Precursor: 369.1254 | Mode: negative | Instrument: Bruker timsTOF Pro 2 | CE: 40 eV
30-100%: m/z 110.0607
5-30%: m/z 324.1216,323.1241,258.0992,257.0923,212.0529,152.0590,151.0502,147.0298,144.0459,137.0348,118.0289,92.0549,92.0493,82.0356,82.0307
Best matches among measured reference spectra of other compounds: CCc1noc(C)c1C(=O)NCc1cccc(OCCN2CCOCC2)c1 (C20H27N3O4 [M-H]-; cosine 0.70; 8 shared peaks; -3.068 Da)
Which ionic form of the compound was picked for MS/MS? [M+HCOO]-
Proposed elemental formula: C16H18F2N2O3
Which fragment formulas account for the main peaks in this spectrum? 152.0590 C7H8N2O2-; 144.0459 C9H6NO-; 110.0607 C6H8NO-
Structure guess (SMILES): CCc1noc(C)c1C(=O)NCc1cccc(OCC(F)F)c1
